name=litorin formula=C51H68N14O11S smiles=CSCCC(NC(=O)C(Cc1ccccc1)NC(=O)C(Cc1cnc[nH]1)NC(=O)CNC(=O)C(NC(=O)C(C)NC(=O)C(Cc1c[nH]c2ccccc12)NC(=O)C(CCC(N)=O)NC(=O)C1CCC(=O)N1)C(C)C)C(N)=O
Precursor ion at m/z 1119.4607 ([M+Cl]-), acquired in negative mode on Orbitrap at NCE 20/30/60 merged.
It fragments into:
238.083 44 C10H12N3O4-
225.135 44
175.061 100
153.077 59
136.051 56
127.050 90
108.056 47
